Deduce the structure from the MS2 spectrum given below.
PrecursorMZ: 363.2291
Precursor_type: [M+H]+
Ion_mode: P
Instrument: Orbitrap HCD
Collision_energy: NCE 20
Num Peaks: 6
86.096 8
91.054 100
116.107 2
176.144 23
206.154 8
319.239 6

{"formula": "C20H30N2O4", "smiles": "CCCCC(C=O)NC(=O)C(CC(C)C)NC(=O)OCc1ccccc1", "name": "calpeptin"}
